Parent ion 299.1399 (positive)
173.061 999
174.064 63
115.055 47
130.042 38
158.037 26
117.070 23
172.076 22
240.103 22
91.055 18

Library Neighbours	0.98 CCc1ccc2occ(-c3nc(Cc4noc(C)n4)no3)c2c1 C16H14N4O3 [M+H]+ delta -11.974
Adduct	[M+H]+
Formula	C17H18N2O3
Fragments	173.061 C11H9O2+; 130.042 C9H6O+; 115.055 C9H7+
Smiles	CCc1ccc2occ(C(=O)NCc3oc(C)nc3C)c2c1
Instrument	Bruker timsTOF Pro 2
Collision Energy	40 eV
